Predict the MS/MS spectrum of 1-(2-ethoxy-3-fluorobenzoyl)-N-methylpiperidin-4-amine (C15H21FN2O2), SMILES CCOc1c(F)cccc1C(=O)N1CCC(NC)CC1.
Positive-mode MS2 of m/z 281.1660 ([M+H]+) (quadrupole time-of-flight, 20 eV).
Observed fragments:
intense [> 30 %]:
167.050,281.167
moderate [5–30 %]:
139.019,139.055,149.042,165.054,199.096,250.119
faint [≤ 5 %]:
139.058
